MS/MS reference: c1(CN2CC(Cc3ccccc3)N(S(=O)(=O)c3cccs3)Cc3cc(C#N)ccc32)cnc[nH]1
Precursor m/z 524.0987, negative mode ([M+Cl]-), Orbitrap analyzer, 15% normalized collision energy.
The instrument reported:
408.0827 100
488.1197 67 C25H22N5O2S2-
524.0966 9
